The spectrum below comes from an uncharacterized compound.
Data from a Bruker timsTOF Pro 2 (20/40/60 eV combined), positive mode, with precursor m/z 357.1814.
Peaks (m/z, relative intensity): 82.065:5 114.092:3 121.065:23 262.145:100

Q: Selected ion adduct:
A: [M+H]+
Q: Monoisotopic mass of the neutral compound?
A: 356.1736
Q: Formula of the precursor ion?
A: C20H25N2O4+
Q: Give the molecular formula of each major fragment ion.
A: 262.145 C15H20NO3+, 121.065 C8H9O+, 82.065 C5H8N+
Q: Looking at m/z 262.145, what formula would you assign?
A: C15H20NO3+
Q: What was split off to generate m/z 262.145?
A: C5H5NO
Q: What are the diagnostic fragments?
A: 121.065 = methoxybenzyl
Q: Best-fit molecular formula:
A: C20H24N2O4
Q: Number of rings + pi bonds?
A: 10
Q: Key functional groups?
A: amide, methoxy, benzene ring, pyridine, pyrrolidine
Q: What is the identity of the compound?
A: 1-[(2S,4R)-4-methoxy-2-[(pyridin-3-yloxy)methyl]pyrrolidin-1-yl]-2-(4-methoxyphenyl)ethan-1-one
Q: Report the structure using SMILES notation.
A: c1cncc(OCC2CC(OC)CN2C(=O)Cc2ccc(OC)cc2)c1
